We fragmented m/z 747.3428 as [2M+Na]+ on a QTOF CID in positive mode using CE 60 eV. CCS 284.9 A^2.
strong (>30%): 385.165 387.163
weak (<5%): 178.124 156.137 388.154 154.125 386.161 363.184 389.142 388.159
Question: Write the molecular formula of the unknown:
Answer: C20H27ClN2O2
Question: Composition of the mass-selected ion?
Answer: C40H54Cl2N4NaO4+
Question: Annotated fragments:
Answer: 178.124 C11H16NO+; 156.137 C9H18NO+
Question: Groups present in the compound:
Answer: methoxy; urea; benzene ring; aryl chloride
Question: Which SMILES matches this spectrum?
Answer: COCC1(C2CCC2)CN(C(=O)NC2CC(c3cccc(Cl)c3)C2)C1
